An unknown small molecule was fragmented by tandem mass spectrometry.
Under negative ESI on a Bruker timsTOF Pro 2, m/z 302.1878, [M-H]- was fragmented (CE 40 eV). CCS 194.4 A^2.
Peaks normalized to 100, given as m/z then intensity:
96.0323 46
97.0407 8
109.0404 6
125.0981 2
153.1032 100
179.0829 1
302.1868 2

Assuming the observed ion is [M-H]-, M is 302.1878 + 1.0073 = 303.1951 Da.
formula_candidates=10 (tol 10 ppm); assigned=C17H25N3O2; error=+1.3 ppm; rdbe=7
Proposed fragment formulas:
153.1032 C8H13N2O-, loss of C9H11NO
109.0404 C5H5N2O-, loss of C12H19NO
97.0407 C4H5N2O-, loss of C13H19NO
96.0323 C4H4N2O-, loss of C13H20NO
The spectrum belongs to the C17H25N3O2 compound CC(C)Cn1[nH]c(CC(=O)NC2C3C4CCC(C4)C23)cc1=O.
